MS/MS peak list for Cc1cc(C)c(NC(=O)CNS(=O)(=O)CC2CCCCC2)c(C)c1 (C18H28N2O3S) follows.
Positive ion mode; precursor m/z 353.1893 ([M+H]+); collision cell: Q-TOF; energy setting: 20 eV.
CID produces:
m/z (Th),Relative
95.086,157
97.102,98
136.113,981
146.097,1000
175.124,308
193.134,648
239.085,173
353.190,695
Collision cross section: 190.8
